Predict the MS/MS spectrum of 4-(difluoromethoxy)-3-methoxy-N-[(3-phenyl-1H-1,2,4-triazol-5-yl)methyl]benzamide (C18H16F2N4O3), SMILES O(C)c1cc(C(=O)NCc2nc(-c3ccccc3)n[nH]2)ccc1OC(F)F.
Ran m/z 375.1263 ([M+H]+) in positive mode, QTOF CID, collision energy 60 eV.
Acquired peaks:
201.0377 | 0.11; 151.0392 | 1.00; 123.0444 | 0.28; 110.0166 | 0.08; 108.0211 | 0.08; 104.0497 | 0.06; 95.0293 | 0.07; 77.0391 | 0.06
Ion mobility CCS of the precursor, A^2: 192.2
